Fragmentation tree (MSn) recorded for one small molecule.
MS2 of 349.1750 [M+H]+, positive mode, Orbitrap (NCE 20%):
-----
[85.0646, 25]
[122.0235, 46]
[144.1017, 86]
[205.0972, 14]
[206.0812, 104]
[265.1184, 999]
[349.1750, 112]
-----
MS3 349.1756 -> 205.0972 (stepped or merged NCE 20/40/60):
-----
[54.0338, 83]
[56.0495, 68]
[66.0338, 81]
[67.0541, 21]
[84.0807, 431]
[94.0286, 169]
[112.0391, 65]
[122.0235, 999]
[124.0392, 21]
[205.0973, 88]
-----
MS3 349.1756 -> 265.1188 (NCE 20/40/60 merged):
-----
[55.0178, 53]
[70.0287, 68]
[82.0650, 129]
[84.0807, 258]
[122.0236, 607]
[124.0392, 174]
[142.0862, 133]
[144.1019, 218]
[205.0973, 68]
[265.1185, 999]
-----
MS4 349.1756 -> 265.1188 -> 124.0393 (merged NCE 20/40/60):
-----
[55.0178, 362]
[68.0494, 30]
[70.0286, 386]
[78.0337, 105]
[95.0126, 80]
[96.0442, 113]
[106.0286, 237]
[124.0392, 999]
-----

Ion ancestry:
C18H25N2O5+ -(C7H12O3)-> C11H13N2O2+
C18H25N2O5+ -(C5H8O)-> C13H17N2O4+ -(C7H11NO2)-> C6H6NO2+
FORMULA	C18H24N2O5
SMILES	c1cc(C(=O)N2CCCCC2C(=O)OC)cnc1OC1CCOCC1
NAME	methyl 1-[6-(oxan-4-yloxy)pyridine-3-carbonyl]piperidine-2-carboxylate
